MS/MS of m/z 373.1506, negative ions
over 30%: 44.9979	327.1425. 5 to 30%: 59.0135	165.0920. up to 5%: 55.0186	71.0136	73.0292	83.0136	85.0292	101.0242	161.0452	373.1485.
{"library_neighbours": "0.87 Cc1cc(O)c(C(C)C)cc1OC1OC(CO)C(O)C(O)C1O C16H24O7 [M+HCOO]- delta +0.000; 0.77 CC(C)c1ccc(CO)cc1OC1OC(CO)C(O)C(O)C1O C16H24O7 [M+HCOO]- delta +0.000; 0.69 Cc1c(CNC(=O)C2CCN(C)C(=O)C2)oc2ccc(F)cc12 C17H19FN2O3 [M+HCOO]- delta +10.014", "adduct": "[M+HCOO]-", "formula": "C16H24O7", "rdbe": "5", "class": "Carbohydrates and carbohydrate conjugates", "smiles": "CC(O)CCc1ccc(OC2OC(CO)C(O)C(O)C2O)cc1", "instrument": "Orbitrap ID-X", "collision_energy": "merged NCE 15/20/60"}
